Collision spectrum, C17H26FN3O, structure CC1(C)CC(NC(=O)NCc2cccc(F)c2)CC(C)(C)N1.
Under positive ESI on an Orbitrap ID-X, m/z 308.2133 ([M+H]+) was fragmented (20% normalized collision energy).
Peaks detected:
+++ [over 30%] at m/z 308.213 [C17H27FN3O+], 58.065 [C3H8N+].
++ [5 to 30%] at m/z 235.124 [C13H16FN2O+], 84.080 [C5H10N+], 157.170 [C9H21N2+], 123.116 [C9H15+], 183.149 [C10H19N2O+], 291.188 [C17H24FN2O+].
+ [up to 5%] at m/z 140.143 [C9H18N+].
